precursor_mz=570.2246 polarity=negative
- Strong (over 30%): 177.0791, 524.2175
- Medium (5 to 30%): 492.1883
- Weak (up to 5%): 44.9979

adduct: [M+HCOO]-
formula: C31H31N3O5
fragments: 524.2175 C31H30N3O5-, 177.0791 C10H11NO2-
neutral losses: CH2O2 (formic acid from the adduct) to 524.2175
class: Organoheterocyclic compounds > Diazanaphthalenes > Benzodiazines
groups: amide; lactam; methoxy; aniline nitrogen; benzene ring; furan
smiles: COc1ccc(C2Nc3ccccc3C(=O)N2Cc2ccco2)cc1COc1c(C)cc(NC(C)=O)cc1C
instrument: Orbitrap ID-X
collision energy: NCE 20%
